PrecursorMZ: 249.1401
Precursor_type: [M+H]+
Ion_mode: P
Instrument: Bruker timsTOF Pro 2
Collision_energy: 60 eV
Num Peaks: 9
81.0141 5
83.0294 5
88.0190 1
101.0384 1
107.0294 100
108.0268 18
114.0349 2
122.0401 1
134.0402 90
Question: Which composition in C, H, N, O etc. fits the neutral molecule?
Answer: C14H17FN2O
Question: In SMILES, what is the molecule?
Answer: CC1(C)COCCN1Cc1cc(C#N)ccc1F
